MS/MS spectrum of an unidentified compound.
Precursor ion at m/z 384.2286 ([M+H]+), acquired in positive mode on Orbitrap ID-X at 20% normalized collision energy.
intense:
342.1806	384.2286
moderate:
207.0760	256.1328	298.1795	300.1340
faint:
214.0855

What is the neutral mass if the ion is [M+H]+? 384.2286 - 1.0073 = 383.2213 Da.
There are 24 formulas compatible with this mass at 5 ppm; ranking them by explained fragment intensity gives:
C22H29N3O3 +1.1 ppm, 100%
C14H31ClFN7O2 +0.4 ppm, 97%
C12H27F2N9O3 +2.2 ppm, 86%
C13H31FN7O3P +0.8 ppm, 83%
The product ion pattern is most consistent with C22H29N3O3 (mass error +1.1 ppm, RDBE 10).
Sub-formulas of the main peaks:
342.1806 C19H24N3O3+, loss of propene (C3H6)
300.1340 C16H18N3O3+, loss of C6H12
298.1795 C19H24NO2+, loss of C3H6N2O
256.1328 C16H18NO2+, loss of C6H12N2O
207.0760 C10H11N2O3+, loss of C12H19N
Substructure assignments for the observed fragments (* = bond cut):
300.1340 *c1cccc(*)c1NC(=O)c1ccc(OC(C)C(=O)NN)cc1
298.1795 *Oc1ccc(C(=O)Nc2c(C(C)C)cccc2C(C)C)cc1
207.0760 *C(=O)c1ccc(OC(C)C(=O)NN)cc1
This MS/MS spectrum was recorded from CC(Oc1ccc(C(=O)Nc2c(C(C)C)cccc2C(C)C)cc1)C(=O)NN, which has the formula C22H29N3O3.
